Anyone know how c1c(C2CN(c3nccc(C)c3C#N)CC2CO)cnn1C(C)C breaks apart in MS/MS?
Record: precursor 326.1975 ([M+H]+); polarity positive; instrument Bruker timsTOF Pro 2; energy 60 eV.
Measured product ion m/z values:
69.0457 3
77.0394 8
79.0552 3
80.0503 14
81.0454 15
90.0345 29
92.0501 23
94.0659 6
102.0348 6
105.0453 3
106.0653 7
107.0611 7
117.0452 68
119.0609 45
121.0766 10
133.0765 5
134.0713 3
135.0559 3
146.0717 100
224.0942 5
Collision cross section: 187.9
